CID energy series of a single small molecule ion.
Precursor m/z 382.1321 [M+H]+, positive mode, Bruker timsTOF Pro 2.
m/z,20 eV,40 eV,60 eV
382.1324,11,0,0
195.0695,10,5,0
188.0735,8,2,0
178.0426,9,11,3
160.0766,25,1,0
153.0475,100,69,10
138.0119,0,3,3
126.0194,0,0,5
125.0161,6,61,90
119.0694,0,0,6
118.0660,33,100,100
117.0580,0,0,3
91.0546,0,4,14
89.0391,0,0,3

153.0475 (C9H10Cl+) rules the low-energy spectrum, and 118.0660 (C8H8N+) rules the high-energy one.
Proposed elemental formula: C21H20ClN3O2. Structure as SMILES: CC(=O)N1c2ccccc2CC1c1nc(C(C)(C)c2ccc(Cl)cc2)no1.
